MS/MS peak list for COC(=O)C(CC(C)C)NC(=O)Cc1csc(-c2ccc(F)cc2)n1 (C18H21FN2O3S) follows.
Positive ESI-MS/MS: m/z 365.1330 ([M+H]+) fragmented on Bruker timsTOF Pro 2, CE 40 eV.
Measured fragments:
70.995 75
86.097 270
122.041 43
192.029 999
194.028 65
220.023 209
CCS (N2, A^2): 190.3
